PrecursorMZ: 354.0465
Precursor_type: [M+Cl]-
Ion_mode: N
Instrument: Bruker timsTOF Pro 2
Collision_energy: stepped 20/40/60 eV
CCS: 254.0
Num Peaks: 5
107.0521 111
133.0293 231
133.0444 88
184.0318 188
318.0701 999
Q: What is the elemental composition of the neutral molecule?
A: C17H15ClFNO2
Q: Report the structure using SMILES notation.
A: O=C(Cc1ccccc1O)NC1CC1c1ccc(Cl)c(F)c1
